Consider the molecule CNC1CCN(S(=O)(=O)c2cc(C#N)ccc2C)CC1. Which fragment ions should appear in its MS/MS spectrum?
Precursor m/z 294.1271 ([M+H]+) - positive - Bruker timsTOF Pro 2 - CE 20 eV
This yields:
# above 30% of base peak
209.039 [C9H9N2O2S+], 263.085 [C13H15N2O2S+], 294.127 [C14H20N3O2S+]
# 5-30%
116.050 [C8H6N+], 180.012 [C8H6NO2S+]
Collision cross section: 171.0
